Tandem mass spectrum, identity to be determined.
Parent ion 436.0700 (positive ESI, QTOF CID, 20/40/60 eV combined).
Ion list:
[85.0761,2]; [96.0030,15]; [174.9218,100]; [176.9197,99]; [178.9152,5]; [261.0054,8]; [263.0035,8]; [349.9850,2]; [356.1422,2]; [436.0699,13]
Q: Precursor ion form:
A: [M+H]+
Q: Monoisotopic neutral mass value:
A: 435.0616
Q: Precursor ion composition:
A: C19H23BrN3O2S+
Q: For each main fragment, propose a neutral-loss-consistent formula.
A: 261.0054 C9H14BrN2S+, 174.9218 C5H4BrS+, 96.0030 C5H4S+
Q: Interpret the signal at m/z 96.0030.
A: C5H4S+
Q: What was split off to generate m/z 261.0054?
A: C10H9NO2
Q: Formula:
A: C19H22BrN3O2S
Q: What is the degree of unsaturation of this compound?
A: 10
Q: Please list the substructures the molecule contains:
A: amide; tertiary amine; benzene ring; piperazine; thiophene; aryl bromide
Q: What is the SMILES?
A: O=C(Cc1ccccc1)NCC(=O)N1CCN(Cc2ccc(Br)s2)CC1
